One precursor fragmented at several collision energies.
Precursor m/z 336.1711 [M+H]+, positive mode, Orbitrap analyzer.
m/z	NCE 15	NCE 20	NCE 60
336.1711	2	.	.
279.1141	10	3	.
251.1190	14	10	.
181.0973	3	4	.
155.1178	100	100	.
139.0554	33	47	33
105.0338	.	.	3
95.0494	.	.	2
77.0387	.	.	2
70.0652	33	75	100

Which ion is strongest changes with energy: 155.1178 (C8H15N2O+) at the low end, 70.0652 (C4H8N+) at the high end.
1. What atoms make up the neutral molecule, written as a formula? C17H22FN3O3
2. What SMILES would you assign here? COc1ccc(CNC(=O)N2CCCC2C(=O)NC2CC2)cc1F
